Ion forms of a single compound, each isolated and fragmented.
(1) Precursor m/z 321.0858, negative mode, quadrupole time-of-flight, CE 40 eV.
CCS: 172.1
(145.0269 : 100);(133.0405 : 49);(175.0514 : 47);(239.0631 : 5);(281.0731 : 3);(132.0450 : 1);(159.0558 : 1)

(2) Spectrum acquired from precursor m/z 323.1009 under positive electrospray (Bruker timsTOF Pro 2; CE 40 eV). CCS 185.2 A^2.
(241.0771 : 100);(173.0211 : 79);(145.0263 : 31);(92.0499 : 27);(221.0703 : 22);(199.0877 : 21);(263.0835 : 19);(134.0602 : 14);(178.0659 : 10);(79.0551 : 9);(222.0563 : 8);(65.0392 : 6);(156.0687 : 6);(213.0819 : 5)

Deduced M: 322.0931 from 321.0858 as [M-H]-; 322.0936 from 323.1009 as [M+H]+.
1. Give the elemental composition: C16H13F3N2O2
2. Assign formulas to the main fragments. from the [M+H]+ precursor, 241.0771 C14H10FN2O+, 221.0703 C14H9N2O+, 173.0211 C8H4F3O+, 145.0263 C7H4F3+, 92.0499 C6H6N+
3. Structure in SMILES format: c1ccc(NC(C)=O)cc1NC(=O)c1ccccc1C(F)(F)F
